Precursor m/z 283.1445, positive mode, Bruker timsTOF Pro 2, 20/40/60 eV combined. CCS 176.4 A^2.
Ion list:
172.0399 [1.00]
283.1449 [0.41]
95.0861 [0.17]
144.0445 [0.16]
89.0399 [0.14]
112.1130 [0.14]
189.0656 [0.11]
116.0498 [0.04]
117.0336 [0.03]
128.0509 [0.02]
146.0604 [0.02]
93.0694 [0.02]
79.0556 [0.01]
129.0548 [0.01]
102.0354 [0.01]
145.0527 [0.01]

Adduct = [M+H-H2O]+
Candidate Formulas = C17H20N2O3 (+1.3 ppm), C12H23F3N2OS (-1.8 ppm), C13H24F3O2P (+4.0 ppm), C17H23ClF2 (+7.2 ppm); 33 CHNOPSFCl formulas within 10 ppm
Formula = C17H20N2O3
Precursor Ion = C17H19N2O2+
Groups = amide; benzene ring; furan
Smiles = CNC(=O)C1(C(=O)NC(C)c2cc3ccccc3o2)CCC1
Name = N1-[1-(1-benzofuran-2-yl)ethyl]-N'1-methylcyclobutane-1,1-dicarboxamide
